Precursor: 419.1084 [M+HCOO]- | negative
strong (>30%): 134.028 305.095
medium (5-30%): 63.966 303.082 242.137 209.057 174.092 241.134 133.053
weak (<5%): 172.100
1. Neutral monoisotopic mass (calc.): 374.1112
2. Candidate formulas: C11H15FN8O6 (+0.9 ppm), C7H19F5N8S2 (+2.1 ppm), C16H20F2N2O4S (-2.6 ppm), C24H19ClO2 (+7.6 ppm); 137 CHNOPSFCl formulas within 10 ppm
3. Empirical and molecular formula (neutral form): C16H20F2N2O4S
4. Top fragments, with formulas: 303.082 C12H16FN2O4S-; 174.092 C11H12NO-; 134.028 C4H8NO2S-
5. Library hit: N-(cyclopropylmethyl)-3-[(3S)-3-(difluoromethoxy)pyrrolidine-1-carbonyl]benzene-1-sulfonamide
6. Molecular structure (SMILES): O=C(c1cccc(S(=O)(=O)NCC2CC2)c1)N1CCC(OC(F)F)C1
7. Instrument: Bruker timsTOF Pro 2
8. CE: 60 eV
9. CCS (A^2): 189.0
